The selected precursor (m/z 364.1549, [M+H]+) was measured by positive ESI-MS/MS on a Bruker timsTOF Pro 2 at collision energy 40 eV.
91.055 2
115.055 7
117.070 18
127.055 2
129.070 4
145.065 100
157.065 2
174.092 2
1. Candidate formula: C22H21NO4
2. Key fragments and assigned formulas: 145.065 C10H9O+, 129.070 C10H9+, 117.070 C9H9+, 115.055 C9H7+
3. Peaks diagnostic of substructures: 91.055 = benzyl/tropylium
4. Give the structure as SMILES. CC(NC(=O)CC1(C(=O)O)Cc2ccccc2C1)c1cc2ccccc2o1
